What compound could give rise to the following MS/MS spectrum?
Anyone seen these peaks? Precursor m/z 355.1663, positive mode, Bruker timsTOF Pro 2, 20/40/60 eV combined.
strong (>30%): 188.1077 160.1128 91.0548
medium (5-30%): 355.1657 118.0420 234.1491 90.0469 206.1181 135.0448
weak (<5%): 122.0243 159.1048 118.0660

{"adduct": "[M+H]+", "formula": "C20H22N2O4", "groups": "ester, amide, benzene ring, pyridine, pyrrolidine", "smiles": "CCOc1ncccc1C(=O)OCc1ccc(C(=O)N2CCCC2)cc1"}
